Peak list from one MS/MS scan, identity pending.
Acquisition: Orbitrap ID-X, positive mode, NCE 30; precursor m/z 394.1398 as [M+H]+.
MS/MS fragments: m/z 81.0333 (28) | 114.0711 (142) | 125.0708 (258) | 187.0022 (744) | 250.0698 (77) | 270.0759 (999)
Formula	C19H21F2N3O2S
Smiles	Cc1cc(OC2CCCN(C(=O)c3ccccc3SC(F)F)C2)nc(C)n1
